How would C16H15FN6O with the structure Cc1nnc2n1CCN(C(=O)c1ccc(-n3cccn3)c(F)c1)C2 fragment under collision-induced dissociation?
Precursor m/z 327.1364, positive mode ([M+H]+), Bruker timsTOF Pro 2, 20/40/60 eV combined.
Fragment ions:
107.030|59 (C7H4F+); 133.045|81; 134.041|301 (C8H5FN+); 135.039|58; 141.046|77;
161.052|317 (C9H6FN2+); 189.047|1000 (C10H6FN2O+); 327.137|901 (C16H16FN6O+)
